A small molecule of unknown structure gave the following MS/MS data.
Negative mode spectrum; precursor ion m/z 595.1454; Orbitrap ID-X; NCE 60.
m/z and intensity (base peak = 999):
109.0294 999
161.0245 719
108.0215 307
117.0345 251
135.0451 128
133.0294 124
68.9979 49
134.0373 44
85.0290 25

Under [M-H]-, neutral M equals 595.1454 + 1.0073 = 596.1527 Da.
There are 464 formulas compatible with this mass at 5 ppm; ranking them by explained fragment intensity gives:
C16H22F6N10O8 +0.1 ppm, 99%
C20H26F2N6O13 +0.1 ppm, 99%
C28H30F2O10S -0.2 ppm, 99%
C22H29F5O13 -0.3 ppm, 99%
C30H28O13 -0.5 ppm, 99%
Tie-break: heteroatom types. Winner C30H28O13 (-0.5 ppm, RDBE 17); runner-up C22H29F5O13 needs more element kinds.
Fragment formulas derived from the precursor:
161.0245 C9H5O3-, loss of C21H22O10
135.0451 C8H7O2-, loss of C22H20O11
117.0345 C8H5O-, loss of C22H22O12
109.0294 C6H5O2-, loss of C24H22O11
108.0215 C6H4O2-, loss of C24H23O11
Our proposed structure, O=C1C=CC(O)(C=CC(=O)OCC2OC(Oc3ccc(O)cc3)C(O)C(OC(=O)C=CC3(O)C=CC(=O)C=C3)C2O)C=C1, matches the formula C30H28O13.
Q: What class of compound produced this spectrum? Lipids and lipid-like molecules > Saccharolipids
